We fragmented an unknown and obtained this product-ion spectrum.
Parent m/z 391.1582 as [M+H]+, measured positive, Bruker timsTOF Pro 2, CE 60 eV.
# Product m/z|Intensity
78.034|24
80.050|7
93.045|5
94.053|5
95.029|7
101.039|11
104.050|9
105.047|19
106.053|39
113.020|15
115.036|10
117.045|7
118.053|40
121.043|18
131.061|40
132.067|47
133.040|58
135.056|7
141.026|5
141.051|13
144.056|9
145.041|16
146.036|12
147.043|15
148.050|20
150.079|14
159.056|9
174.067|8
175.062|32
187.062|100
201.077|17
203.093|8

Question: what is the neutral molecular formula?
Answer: C19H20F2N4O3
Question: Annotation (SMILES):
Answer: CC(C)c1noc(-c2ccnc(NCC(O)COc3ccc(F)c(F)c3)c2)n1
